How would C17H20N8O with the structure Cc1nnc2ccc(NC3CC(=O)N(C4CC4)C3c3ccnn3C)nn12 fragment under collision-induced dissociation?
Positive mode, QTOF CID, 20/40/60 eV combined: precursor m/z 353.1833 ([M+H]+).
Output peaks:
30-100%: 353.1840
5-30%: 268.1309; 176.0571; 150.0777; 135.0668; 134.0667
0-5%: 254.1157; 95.0609
Collision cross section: 183.4
